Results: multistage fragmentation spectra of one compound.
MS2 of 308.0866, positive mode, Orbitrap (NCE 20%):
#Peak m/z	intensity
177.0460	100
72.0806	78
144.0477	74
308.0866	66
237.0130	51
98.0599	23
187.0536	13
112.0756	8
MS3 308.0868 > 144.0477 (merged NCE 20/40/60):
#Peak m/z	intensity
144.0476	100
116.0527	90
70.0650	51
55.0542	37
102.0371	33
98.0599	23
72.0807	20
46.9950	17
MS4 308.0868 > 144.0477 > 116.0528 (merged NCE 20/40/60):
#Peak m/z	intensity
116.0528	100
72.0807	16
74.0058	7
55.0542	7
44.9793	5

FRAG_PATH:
C14H15FN3O2S+ -(C8H5FN2O)-> C6H10NOS+ -(CO)-> C5H10NS+
Note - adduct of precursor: [M+H]+
Suggest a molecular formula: C14H14FN3O2S
Resolved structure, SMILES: O=C(CSc1nnc(-c2ccccc2F)o1)N1CCCC1
